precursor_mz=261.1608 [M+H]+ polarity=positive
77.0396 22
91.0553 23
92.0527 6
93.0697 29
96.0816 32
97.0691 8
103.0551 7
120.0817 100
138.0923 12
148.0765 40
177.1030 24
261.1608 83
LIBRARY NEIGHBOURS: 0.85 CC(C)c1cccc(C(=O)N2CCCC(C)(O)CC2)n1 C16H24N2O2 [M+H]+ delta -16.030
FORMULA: C15H20N2O2
PRECURSOR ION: C15H21N2O2+
RDBE: 7
SMILES: CC(C)c1ccc(C(=O)N2CCC23CCOC3)nc1
INSTRUMENT: Bruker timsTOF Pro 2
COLLISION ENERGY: 20/40/60 eV combined
